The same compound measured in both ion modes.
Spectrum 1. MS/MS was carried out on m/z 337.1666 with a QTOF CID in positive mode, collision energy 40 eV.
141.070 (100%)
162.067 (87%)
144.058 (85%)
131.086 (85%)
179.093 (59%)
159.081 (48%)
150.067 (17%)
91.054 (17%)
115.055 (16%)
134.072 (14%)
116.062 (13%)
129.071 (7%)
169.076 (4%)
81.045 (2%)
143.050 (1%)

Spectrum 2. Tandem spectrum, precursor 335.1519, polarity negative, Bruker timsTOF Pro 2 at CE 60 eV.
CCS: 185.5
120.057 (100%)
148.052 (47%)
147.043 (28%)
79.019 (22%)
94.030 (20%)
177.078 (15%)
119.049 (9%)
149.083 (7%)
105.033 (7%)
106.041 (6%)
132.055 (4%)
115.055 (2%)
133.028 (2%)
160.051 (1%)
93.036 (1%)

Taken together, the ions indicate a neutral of 336.1593 from 337.1666 as [M+H]+, 336.1592 from 335.1519 as [M-H]-.
Question: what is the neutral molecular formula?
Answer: C19H20N4O2
Question: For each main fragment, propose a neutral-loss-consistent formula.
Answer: from the [M-H]- precursor, 177.078 C8H9N4O-, 148.052 C7H6N3O-, 120.057 C6H6N3-, 94.030 C5H4NO-, 79.019 C5H3O-
Question: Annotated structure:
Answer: Cc1ccccc1C1CC1C(=O)NCCc1nnc(-c2ccco2)[nH]1
